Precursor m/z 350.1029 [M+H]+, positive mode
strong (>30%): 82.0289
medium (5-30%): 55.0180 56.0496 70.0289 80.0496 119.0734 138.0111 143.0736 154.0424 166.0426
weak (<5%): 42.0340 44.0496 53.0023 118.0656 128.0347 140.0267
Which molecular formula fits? C15H16ClN5O3. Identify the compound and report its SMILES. O=C(O)Cn1cc(C(=O)N2CCN(c3cccc(Cl)c3)CC2)nn1. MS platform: Orbitrap ID-X. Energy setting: NCE 60.
